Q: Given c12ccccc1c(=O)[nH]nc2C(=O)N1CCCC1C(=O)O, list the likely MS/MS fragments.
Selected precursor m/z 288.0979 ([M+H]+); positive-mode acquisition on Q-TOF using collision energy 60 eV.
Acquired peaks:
DOMINANT [over 30%]: 90.0341
INTERMEDIATE [5 to 30%]: 117.0454 [C7H5N2+], 145.0406 [C8H5N2O+]
MINOR [up to 5%]: 70.0653 [C4H8N+]
